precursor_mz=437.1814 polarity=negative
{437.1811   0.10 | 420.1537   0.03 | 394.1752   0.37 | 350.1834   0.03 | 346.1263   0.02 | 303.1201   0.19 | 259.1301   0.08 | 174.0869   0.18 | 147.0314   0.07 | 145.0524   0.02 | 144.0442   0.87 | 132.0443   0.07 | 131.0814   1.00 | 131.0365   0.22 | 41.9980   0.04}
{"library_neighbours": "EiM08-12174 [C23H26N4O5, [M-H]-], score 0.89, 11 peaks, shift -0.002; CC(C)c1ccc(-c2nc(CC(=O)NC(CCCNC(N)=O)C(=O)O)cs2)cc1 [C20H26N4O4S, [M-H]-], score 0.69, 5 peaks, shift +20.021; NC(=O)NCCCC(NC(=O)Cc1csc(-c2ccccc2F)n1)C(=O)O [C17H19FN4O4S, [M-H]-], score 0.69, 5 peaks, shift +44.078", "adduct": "[M-H]-", "formula": "C23H26N4O5", "diagnostic_ions": "41.9980 = cyanate", "smiles": "NC(=O)NCCCC(NC(=O)Cn1ccc2cc(OCc3ccccc3)ccc21)C(=O)O", "name": "EiM08-11065", "instrument": "Orbitrap ID-X", "collision_energy": "stepped or merged NCE 20/30/60"}
